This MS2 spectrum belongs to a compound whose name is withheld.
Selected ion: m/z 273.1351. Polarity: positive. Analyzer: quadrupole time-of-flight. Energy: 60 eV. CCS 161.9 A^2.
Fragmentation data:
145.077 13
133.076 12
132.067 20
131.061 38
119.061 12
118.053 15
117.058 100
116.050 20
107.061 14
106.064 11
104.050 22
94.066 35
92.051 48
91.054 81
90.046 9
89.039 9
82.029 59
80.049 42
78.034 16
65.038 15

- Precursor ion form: [M+H]+
- Formula: C14H16N4O2
- Please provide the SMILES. c1conc1CNC1CC(=O)N(C)C1c1cccnc1
